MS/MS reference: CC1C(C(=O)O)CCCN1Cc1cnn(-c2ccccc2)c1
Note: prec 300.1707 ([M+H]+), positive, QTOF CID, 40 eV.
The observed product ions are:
mass=77.038;height=0.031 (C6H5+),
mass=103.054;height=0.025,
mass=104.050;height=0.028 (C7H6N+),
mass=117.058;height=0.053,
mass=128.050;height=0.118 (C9H6N+),
mass=130.066;height=0.127,
mass=140.050;height=0.021 (C10H6N+),
mass=142.053;height=0.028 (C9H6N2+),
mass=156.068;height=0.036 (C10H8N2+),
mass=157.077;height=1.000 (C10H9N2+)
CCS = 174.9
